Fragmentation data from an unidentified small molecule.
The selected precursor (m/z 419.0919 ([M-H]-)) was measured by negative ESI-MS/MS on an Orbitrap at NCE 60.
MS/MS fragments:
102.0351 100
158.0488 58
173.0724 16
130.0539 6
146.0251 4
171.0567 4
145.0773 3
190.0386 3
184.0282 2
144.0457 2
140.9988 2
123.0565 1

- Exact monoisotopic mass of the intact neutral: 420.0989
- Formula, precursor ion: C22H16ClN4O3-
- Major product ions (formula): 173.0724 C10H9N2O-; 171.0567 C10H7N2O-; 146.0251 C8H4NO2-; 145.0773 C9H9N2-; 130.0539 C8H6N2-
- m/z 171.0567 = C10H7N2O-
- Neutral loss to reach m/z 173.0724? C12H7ClN2O2
- What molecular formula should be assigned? C22H17ClN4O3
- Unsaturation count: 16
- Can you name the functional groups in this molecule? amide; benzene ring; pyridine; aryl chloride
- Elucidated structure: Cn1nc(CC(=O)Nc2ccc(Oc3ccncc3)c(Cl)c2)c2ccccc2c1=O
